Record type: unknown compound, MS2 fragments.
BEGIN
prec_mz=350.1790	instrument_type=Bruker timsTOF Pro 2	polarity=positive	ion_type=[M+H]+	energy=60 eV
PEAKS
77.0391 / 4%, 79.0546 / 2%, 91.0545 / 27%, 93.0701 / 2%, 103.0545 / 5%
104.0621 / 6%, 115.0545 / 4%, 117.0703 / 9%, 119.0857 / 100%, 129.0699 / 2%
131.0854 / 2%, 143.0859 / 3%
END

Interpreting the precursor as [M+H]+ gives M = 350.1790 - 1.0073, i.e. 349.1717 Da.
Of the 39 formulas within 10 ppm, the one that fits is C19H27NO3S (+1.6 ppm, RDBE 7).
Sub-formulas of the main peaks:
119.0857 C9H11+, loss of C10H17NO3S
117.0703 C9H9+, loss of C10H19NO3S
115.0545 C9H7+, loss of C10H21NO3S
104.0621 C8H8+, loss of C11H20NO3S
103.0545 C8H7+, loss of C11H21NO3S
91.0545 C7H7+, loss of C12H21NO3S
77.0391 C6H5+, loss of C13H23NO3S; phenyl
Fragments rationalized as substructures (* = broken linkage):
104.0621 *c1ccc(C)c(C)c1
103.0545 *c1ccc(C)c(C)c1
Everything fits Cc1ccc(C2(CNC(=O)C3(S(C)(=O)=O)CCC3)CCC2)cc1C, a C19H27NO3S molecule.
